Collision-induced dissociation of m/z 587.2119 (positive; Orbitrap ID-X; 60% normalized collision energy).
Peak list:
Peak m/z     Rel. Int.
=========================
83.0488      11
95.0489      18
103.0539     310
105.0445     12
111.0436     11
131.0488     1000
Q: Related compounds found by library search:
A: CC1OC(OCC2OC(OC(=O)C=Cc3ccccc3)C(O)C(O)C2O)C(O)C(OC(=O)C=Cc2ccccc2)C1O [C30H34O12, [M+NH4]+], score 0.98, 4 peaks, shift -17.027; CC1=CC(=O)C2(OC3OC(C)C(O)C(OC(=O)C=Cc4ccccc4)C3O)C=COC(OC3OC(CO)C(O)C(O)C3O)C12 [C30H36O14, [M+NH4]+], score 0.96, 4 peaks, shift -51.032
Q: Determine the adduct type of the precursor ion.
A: [M+H]+
Q: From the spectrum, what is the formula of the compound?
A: C30H34O12
Q: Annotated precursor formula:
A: C30H35O12+
Q: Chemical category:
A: Cinnamic acids and derivatives / Cinnamic acid esters
Q: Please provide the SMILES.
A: CC1OC(OCC2OC(OC(=O)C=Cc3ccccc3)C(O)C(O)C2O)C(OC(=O)C=Cc2ccccc2)C(O)C1O
